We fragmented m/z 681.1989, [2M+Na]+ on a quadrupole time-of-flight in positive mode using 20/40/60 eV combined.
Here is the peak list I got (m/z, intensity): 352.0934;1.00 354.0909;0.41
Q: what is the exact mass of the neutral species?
329.1043
Best-fit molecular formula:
C16H16ClN5O
Formula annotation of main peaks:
352.0934 C16H16ClN5NaO+
